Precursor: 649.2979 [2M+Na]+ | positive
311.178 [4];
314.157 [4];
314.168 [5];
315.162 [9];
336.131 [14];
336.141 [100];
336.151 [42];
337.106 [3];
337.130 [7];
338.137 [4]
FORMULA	C16H19N5O2
INSTRUMENT	Bruker timsTOF Pro 2
COLLISION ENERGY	40 eV
CCS	253.0
